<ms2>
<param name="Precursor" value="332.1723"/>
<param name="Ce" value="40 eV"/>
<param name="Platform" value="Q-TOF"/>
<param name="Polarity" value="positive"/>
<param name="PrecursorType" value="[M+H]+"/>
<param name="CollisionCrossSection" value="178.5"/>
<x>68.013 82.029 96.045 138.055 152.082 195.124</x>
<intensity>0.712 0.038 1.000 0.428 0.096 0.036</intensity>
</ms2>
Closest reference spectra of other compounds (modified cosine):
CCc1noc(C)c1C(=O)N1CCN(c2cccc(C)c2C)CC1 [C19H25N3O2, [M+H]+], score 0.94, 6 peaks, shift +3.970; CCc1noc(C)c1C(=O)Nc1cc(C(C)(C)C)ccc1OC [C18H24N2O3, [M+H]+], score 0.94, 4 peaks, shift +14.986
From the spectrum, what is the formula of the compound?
C16H21N5O3
Label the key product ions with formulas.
138.055 C7H8NO2+, 96.045 C5H6NO+, 68.013 C3H2NO+
Deduced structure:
CCc1noc(C)c1C(=O)N1CCN(c2nccc(OC)n2)CC1
Common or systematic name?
2-[4-(3-ethyl-5-methyl-1,2-oxazole-4-carbonyl)piperazin-1-yl]-4-methoxypyrimidine
